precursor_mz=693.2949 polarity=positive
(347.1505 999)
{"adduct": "[2M+H]+", "formula": "C20H18N4O2", "fragments": "347.1505 C20H19N4O2+", "instrument": "Bruker timsTOF Pro 2", "collision_energy": "20 eV", "ccs": "253.5"}
